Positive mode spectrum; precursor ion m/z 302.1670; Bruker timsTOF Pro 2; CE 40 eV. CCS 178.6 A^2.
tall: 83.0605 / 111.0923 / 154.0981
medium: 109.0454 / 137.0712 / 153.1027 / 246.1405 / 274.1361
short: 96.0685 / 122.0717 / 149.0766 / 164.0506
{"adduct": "[M+H]+", "formula": "C17H20FN3O", "smiles": "CCc1cc(C(=O)NC2(c3cccc(F)c3)CCC2)n(C)n1"}
